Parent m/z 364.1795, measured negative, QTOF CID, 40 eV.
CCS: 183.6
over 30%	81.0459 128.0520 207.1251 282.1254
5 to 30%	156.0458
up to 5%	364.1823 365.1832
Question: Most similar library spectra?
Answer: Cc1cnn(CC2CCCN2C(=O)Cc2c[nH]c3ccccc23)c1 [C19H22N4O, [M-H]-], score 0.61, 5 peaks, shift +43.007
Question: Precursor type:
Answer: [M-H]-
Question: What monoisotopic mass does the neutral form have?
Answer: 365.1852
Question: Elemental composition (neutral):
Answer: C20H23N5O2
Question: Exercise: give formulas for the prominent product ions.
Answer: 282.1254 C16H16N3O2-, 156.0458 C10H6NO-, 128.0520 C9H6N-, 81.0459 C4H5N2-
Question: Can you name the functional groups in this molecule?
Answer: amide; benzene ring; indole; piperidine; pyrazole
Question: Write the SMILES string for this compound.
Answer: Cn1cc(C(=O)NC2CCN(C(=O)Cc3c[nH]c4ccccc34)CC2)cn1
